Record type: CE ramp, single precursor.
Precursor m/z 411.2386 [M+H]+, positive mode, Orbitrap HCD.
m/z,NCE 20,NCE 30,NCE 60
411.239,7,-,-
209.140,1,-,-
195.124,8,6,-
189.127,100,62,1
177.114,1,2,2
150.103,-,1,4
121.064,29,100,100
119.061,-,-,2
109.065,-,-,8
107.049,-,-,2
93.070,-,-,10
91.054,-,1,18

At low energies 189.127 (C13H17O+) dominates the spectrum; 121.064 (C8H9O+) does so at high energies.
fragments: 189.127 C13H17O+; 121.064 C8H9O+; 91.054 C7H7+
formula: C23H30N4O3
smiles: COc1ccccc1C1(C(=O)NC2CCCN(c3ccn(C)n3)C2=O)CCCCC1
